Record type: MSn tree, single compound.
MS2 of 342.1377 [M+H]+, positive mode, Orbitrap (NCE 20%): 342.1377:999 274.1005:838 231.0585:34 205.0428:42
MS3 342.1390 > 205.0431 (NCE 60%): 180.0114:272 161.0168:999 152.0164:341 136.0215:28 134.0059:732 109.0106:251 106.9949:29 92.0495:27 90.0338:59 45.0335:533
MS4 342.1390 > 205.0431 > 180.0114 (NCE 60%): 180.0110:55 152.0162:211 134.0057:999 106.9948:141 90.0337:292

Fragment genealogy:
C17H20N5OS+ -(C7H11N3)-> C10H9N2OS+
FORMULA	C17H19N5OS
NAME	(4-(2-(1H-pyrazol-1-yl)ethyl)piperazin-1-yl)(benzo)d(thiazol-2-yl)methanone
SMILES	s1c(C(=O)N2CCN(CCn3cccn3)CC2)nc2ccccc12
